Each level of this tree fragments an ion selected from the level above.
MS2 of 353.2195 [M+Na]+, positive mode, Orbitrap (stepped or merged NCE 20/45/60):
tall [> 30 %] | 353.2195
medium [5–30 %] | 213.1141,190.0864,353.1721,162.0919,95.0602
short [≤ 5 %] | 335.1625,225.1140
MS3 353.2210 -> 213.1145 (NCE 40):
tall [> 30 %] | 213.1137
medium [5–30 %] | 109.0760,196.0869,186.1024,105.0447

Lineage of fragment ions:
C20H30N2NaO2+ -(C6H15NNaO)-> C14H15NO+
1. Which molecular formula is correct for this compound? C20H30N2O2
2. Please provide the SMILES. CC(C)(C)CC(=O)NCC(=O)N1CCCC1CCc1ccccc1
